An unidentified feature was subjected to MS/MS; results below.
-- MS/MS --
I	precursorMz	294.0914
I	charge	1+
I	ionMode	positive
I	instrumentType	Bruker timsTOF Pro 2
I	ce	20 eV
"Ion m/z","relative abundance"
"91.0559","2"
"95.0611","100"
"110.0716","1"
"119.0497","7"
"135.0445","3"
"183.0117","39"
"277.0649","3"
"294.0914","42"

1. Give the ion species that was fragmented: [M+H]+
2. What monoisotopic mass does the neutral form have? 293.0834
3. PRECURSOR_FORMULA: C13H16N3O3S+
4. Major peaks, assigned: 183.0117 C8H7O3S+; 119.0497 C8H7O+; 95.0611 C5H7N2+
5. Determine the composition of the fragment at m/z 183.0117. C8H7O3S+
6. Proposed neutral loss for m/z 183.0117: C5H9N3
7. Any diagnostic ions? 91.0559 = benzyl/tropylium
8. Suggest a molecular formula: C13H15N3O3S
9. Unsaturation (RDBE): 8
10. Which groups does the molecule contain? sulfonamide, benzene ring, pyrazole
11. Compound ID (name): N-[2-(1H-pyrazol-4-yl)ethyl]-2,3-dihydro-1-benzofuran-7-sulfonamide
12. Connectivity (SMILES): O=S(=O)(NCCc1cn[nH]c1)c1cccc2c1OCC2
